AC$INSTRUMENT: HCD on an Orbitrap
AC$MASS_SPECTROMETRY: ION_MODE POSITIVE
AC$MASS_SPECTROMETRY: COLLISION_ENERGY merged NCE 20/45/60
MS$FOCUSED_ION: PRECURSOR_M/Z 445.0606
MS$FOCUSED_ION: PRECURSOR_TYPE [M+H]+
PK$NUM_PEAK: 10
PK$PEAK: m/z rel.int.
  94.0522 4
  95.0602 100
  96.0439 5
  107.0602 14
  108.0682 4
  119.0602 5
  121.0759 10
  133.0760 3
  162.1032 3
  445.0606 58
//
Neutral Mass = 444.0538
Precursor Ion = C17H16F3N4O3S2+
Formula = C17H15F3N4O3S2
Name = 1-(PYRIDIN-2-YL)-4-({5-[5-(TRIFLUOROMETHYL)-1,2-OXAZOL-3-YL]THIOPHEN-2-YL}SULFONYL)PIPERAZINE
Smiles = o1nc(-c2ccc(S(=O)(=O)N3CCN(c4ccccn4)CC3)s2)cc1C(F)(F)F
